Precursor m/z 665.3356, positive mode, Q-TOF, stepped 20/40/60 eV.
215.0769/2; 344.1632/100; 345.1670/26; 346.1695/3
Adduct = [2M+Na]+
Neutral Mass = 321.1729
Formula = C21H23NO2
Precursor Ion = C42H46N2NaO4+
Fragments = 344.1632 C21H23NNaO2+
